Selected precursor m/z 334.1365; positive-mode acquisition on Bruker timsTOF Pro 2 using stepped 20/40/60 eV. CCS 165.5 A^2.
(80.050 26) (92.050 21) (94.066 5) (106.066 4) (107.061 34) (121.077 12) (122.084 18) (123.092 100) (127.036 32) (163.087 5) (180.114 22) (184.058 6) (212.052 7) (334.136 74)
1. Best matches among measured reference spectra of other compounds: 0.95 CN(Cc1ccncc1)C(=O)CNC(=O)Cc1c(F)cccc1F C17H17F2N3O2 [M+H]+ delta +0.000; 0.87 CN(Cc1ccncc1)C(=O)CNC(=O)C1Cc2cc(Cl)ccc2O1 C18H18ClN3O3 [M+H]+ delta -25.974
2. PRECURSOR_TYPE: [M+H]+
3. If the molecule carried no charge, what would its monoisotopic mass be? 333.1289
4. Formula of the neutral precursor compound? C17H17F2N3O2
5. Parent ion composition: C17H18F2N3O2+
6. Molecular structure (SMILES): CN(Cc1ccncc1)C(=O)CNC(=O)Cc1ccc(F)c(F)c1
